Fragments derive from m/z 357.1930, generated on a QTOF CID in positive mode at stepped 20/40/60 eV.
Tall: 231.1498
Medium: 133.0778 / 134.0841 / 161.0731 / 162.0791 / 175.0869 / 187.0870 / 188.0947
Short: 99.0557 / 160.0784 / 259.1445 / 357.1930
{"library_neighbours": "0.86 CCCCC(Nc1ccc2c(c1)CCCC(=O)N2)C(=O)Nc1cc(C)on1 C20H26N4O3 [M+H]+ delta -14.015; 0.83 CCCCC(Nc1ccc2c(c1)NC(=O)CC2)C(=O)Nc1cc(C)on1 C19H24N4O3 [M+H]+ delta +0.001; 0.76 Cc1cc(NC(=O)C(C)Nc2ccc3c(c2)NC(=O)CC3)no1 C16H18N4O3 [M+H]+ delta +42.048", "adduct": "[M+H]+", "candidate_formulas": "C19H24N4O3 (+2.5 ppm), C13H26F2N4O5 (-3.9 ppm), C13H25N8O2P (+5.4 ppm), C14H24F4N4O2 (+6.1 ppm), C14H22F2N8O (-7.7 ppm); 48 CHNOPSFCl formulas within 10 ppm", "formula": "C19H24N4O3", "precursor_ion": "C19H25N4O3+", "groups": "amide; lactam; aniline nitrogen; benzene ring", "smiles": "CCCCC(Nc1ccc2c(c1)CCC(=O)N2)C(=O)Nc1cc(C)on1", "name": "N-(5-methyl-1,2-oxazol-3-yl)-2-[(2-oxo-1,2,3,4-tetrahydroquinolin-6-yl)amino]hexanamide"}
